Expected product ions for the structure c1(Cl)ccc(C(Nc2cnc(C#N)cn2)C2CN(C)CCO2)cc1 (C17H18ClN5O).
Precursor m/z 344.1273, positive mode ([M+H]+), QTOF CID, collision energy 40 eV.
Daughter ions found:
Strong [over 30%]: m/z 99.0685,125.0162 [C7H6Cl+],149.0160 [C9H6Cl+]
Medium [5 to 30%]: m/z 98.0606 [C5H8NO+],224.0849 [C12H15ClNO+],269.0588 [C14H10ClN4+]
Weak [up to 5%]: m/z 71.0733 [C4H9N+],84.0452 [C4H6NO+],133.0519,137.0159 [C8H6Cl+],151.0318 [C9H8Cl+]
CCS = 196.2
